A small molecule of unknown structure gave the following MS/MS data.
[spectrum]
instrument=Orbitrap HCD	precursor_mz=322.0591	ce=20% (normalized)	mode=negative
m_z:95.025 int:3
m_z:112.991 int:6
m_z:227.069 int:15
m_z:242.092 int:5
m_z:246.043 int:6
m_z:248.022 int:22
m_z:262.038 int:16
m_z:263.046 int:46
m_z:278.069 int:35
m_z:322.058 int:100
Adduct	[M-H]-
Formula	C14H14ClN3O4
Smiles	COc1ccc(CNc2nc(Cl)cnc2C(=O)O)c(OC)c1
